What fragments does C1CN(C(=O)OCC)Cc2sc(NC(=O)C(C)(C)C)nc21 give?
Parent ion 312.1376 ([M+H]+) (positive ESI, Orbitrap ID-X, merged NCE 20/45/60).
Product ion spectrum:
312.1376 100 | 57.0696 74 | 228.0801 8 | 112.0212 7 | 156.0586 7 | 127.0320 5 | 200.0487 4 | 70.9946 4
